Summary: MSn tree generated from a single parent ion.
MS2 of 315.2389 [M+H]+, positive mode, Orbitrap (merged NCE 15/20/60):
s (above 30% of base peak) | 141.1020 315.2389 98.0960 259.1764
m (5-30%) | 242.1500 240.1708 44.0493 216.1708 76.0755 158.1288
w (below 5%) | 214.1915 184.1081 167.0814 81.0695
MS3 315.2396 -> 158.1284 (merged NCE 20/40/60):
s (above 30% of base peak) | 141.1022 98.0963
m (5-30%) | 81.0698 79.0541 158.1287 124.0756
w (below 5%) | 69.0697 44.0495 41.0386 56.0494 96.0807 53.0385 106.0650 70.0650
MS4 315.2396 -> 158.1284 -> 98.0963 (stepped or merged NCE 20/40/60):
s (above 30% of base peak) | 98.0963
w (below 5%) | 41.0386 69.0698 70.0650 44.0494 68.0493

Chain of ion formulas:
C15H31N4O3+ -(C8H15NO2)-> C7H16N3O+ -(CH4N2O)-> C6H12N+
What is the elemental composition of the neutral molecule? C15H30N4O3. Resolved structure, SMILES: C1CC(CNC(=O)NCCOC)CCN1C(=O)NC(C)(C)C.
